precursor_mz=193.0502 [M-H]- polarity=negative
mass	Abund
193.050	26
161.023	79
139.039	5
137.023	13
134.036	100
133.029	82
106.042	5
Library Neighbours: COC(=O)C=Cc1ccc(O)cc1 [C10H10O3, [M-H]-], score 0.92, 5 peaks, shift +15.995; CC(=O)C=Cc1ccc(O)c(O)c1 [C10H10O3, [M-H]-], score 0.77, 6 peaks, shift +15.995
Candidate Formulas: C8H12F2OS (-1.1 ppm), C5H11ClN4O2 (+2.2 ppm), C10H10O4 (-2.2 ppm); 4 CHNOPSFCl formulas within 5 ppm
Formula: C10H10O4
Rdbe: 6
Np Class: Shikimates and Phenylpropanoids > Phenylpropanoids (C6-C3) > Cinnamic acids and derivatives
Smiles: COC(=O)C=Cc1ccc(O)c(O)c1
Name: Methyl caffeate
Reported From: Actaea racemosa, Phellodendron chinense, Phellodendron amurense and others
Instrument: Orbitrap ID-X
Collision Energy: NCE 45%
